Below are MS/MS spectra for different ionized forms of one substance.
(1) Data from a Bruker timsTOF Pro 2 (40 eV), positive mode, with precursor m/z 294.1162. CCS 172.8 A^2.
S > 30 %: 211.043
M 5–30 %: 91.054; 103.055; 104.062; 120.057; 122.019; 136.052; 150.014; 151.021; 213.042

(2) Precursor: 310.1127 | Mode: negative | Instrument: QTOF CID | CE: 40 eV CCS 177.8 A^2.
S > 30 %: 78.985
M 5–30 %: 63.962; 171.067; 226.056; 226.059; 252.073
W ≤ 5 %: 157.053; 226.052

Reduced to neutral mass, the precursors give 311.1195 from 294.1162 as [M+H-H2O]+, 311.1200 from 310.1127 as [M-H]-.
1. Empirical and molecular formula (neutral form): C15H21NO4S
2. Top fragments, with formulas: from the [M-H]- precursor, 252.073 C12H14NO3S-, 226.056 C10H12NO3S-, 78.985 CH3O2S-, 63.962 O2S-
3. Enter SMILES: CCc1ccc(C(=O)NC2CC(C)(O)C2)cc1S(C)(=O)=O
